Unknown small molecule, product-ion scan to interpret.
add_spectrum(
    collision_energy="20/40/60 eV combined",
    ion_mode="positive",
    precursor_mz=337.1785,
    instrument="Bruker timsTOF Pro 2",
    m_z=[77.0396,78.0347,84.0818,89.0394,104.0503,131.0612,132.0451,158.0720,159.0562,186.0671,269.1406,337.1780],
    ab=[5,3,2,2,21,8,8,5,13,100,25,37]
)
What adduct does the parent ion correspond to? [M+H]+. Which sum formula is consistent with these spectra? C18H20N6O. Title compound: 1-[3-methyl-4-(1H-1,2,4-triazol-1-yl)benzoyl]-3-(1H-pyrazol-1-yl)piperidine. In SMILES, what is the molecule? Cc1cc(C(=O)N2CCCC(n3cccn3)C2)ccc1-n1cncn1.
